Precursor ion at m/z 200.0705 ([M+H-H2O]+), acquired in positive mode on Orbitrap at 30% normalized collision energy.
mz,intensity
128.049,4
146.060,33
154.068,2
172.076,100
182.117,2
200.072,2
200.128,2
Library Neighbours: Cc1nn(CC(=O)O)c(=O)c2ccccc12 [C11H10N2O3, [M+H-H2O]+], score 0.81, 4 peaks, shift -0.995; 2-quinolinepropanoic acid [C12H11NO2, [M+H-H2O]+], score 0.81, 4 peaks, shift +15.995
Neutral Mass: 217.0739
Candidate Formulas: C12H11NO3 (-0.5 ppm), C10H13F2NS (+0.5 ppm), C7H12ClN5O (+3.5 ppm), C6H12N5O2P (+4.3 ppm), C7H14F3NOS (-4.8 ppm)
Formula: C12H11NO3
Fragments: 172.076 C11H10NO+; 146.060 C9H8NO+; 128.049 C9H6N+
Neutral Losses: CO (carbon monoxide) to 172.076
Smiles: CC(C(=O)O)n1ccc2ccccc2c1=O
